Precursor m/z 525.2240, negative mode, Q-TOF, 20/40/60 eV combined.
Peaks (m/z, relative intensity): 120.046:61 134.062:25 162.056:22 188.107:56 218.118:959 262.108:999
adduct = [2M-H]-
formula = C14H17NO4
rdbe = 7
smiles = COc1cc(CNC(=O)C2CC2C)ccc1C(=O)O
